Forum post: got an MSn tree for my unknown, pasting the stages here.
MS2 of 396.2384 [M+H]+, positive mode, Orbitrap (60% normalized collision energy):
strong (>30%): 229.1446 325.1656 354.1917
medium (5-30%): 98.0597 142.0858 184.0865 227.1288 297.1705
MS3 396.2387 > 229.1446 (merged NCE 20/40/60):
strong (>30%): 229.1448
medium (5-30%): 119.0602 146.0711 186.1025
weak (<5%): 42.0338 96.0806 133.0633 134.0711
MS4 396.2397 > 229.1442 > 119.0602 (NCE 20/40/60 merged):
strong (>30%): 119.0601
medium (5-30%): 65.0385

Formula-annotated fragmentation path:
C22H30N5O2+ -(C9H13NO2)-> C13H17N4+ -(C6H10N2)-> C7H7N2+
{"formula": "C22H29N5O2", "smiles": "CC(C)n1c(N2CC3CN(C(=O)C4CCC(=O)NC4)CC3C2)nc2ccccc21"}
